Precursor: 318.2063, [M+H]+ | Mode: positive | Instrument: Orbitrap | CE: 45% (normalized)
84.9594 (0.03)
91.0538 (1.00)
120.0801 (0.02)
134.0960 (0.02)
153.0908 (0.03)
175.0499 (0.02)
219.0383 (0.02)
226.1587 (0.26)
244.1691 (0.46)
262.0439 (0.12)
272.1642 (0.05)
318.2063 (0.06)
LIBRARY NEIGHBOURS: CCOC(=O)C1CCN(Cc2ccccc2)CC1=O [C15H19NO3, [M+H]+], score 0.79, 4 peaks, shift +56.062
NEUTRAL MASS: 317.1991
FORMULA: C19H27NO3
FRAGMENTS: 244.1691 C16H22NO+, 226.1587 C16H20N+, 91.0538 C7H7+
GROUPS: ester, alcohol, tertiary amine, benzene ring, piperidine
SMILES: CCOC(=O)C12CCC(O)CC1CCN(Cc1ccccc1)C2
